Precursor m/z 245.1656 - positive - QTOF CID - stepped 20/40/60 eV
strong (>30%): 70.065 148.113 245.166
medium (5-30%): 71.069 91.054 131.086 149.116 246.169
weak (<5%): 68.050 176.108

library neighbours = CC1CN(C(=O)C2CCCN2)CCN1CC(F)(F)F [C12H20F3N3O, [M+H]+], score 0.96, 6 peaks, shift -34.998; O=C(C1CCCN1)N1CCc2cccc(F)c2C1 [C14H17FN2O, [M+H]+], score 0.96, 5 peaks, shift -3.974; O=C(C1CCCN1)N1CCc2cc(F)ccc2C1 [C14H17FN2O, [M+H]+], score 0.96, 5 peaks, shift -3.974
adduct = [M+H]+
neutral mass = 244.1576
candidate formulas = C15H20N2O (+3.1 ppm), C13H25O2P (-3.7 ppm), C14H25ClO (-4.4 ppm); 6 CHNOPSFCl formulas within 10 ppm
formula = C15H20N2O
diagnostic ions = 91.054 = benzyl/tropylium; 70.065 = pyrrolinium (proline/pyrrolidine immonium)
smiles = O=C(C1CCCN1)N1CCC(c2ccccc2)C1
